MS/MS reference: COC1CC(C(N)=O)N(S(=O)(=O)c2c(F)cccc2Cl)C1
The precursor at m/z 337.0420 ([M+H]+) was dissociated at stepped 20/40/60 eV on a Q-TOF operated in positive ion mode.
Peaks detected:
- Intense, over 30%: 128.991 [C6H3ClF+] / 192.953 [C6H3ClFO2S+] / 292.021 [C11H12ClFNO3S+]
- Moderate, 5 to 30%: 108.984 [C6H2Cl+] / 116.990 / 144.986 / 156.997 / 259.995 [C10H8ClFNO2S+]
- Faint, up to 5%: 337.043 [C12H15ClFN2O4S+]
